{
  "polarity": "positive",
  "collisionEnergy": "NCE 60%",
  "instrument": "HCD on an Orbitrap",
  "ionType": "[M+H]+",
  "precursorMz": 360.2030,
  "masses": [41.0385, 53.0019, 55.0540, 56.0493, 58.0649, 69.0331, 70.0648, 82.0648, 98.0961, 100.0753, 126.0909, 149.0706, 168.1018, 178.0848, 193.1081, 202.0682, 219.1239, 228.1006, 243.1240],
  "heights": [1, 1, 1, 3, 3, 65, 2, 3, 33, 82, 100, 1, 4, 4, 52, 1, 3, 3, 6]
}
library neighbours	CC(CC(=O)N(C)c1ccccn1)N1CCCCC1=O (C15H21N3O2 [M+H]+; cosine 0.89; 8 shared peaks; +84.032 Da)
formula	C18H25N5O3
rdbe	9
smiles	C1CCCC(=O)N1C(C)CC(=O)Nc1nn(C)c2cc(C)n(C)c(=O)c12
